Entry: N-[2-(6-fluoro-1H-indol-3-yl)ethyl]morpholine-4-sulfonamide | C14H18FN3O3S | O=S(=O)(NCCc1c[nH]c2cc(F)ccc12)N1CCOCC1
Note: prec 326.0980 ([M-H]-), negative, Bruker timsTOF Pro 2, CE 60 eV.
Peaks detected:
# >30%
77.966 [NO2S-]	78.974 [HNO2S-]
# 5-30%
165.034 [C4H9N2O3S-]	79.982 [H2NO2S-]	64.971 [HO2S-]	63.963 [O2S-]
# <5%
146.046	121.008	148.057 [C9H7FN-]
